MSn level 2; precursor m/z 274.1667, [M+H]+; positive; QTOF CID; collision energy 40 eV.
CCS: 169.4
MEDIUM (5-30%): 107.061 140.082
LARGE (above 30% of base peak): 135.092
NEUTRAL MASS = 273.1590
CANDIDATE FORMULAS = C14H19N5O (+1.7 ppm), C11H20FN5O2 (-2.5 ppm), C13H24ClN3O (-5.0 ppm); 9 CHNOPSFCl formulas within 10 ppm
FORMULA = C14H19N5O
FRAGMENTS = 140.082 C6H10N3O+, 135.092 C8H11N2+, 107.061 C6H7N2+
NAME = 2-methoxy-6-methyl-N-({4H,5H,6H,7H-pyrazolo[1,5-a]pyridin-3-yl}methyl)pyrimidin-4-amine
SMILES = c1c(C)nc(OC)nc1NCc1cnn2c1CCCC2
